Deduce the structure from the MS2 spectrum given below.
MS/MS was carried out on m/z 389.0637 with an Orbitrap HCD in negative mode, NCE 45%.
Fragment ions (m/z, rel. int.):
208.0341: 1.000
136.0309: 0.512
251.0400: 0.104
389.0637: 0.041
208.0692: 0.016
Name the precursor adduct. [M-H]-. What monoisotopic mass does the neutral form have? 390.0717. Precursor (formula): C18H15ClFN4OS-. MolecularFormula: C18H16ClFN4OS. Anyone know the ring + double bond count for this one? 12. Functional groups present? amide, benzene ring, pyridine, thiazole, aryl fluoride, aryl chloride. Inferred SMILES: n1cc(F)ccc1Nc1nc(C)c(C(=O)NCCc2ccc(Cl)cc2)s1. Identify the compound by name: N-[2-(4-chlorophenyl)ethyl]-2-[(5-fluoropyridin-2-yl)amino]-4-methyl-1,3-thiazole-5-carboxamide.
